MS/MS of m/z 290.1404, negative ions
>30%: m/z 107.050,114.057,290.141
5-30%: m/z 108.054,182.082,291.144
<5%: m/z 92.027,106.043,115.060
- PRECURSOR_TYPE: [M-H]-
- Deduce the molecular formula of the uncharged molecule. C16H21NO4
- Elemental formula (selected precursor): C16H20NO4-
- Structure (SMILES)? Cc1cccc(OCCCC(=O)N2CCC(C(=O)O)C2)c1
- Proper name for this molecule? 1-[4-(3-methylphenoxy)butanoyl]pyrrolidine-3-carboxylic acid
- Instrument: Bruker timsTOF Pro 2
- CE: 20/40/60 eV combined
- CCS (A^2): 171.1
